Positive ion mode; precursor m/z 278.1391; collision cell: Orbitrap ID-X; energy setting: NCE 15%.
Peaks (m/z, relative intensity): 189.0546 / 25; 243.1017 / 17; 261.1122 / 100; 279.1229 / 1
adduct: [M+NH4]+
formula: C15H16O4
fragments: 261.1122 C15H17O4+, 243.1017 C15H15O3+, 189.0546 C11H9O3+
smiles: COc1ccc2ccc(=O)oc2c1CC(=O)C(C)C
name: Isomeranzin
